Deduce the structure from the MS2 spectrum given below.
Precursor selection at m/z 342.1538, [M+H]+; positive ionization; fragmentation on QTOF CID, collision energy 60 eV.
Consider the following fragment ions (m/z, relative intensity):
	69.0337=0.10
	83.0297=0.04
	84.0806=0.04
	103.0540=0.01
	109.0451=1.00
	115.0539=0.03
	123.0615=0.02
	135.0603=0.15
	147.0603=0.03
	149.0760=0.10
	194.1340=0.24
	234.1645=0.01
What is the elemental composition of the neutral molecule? C17H24FNO3S. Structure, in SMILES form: CC(CS(C)(=O)=O)C(=O)N1CCC(Cc2ccc(F)cc2)CC1.
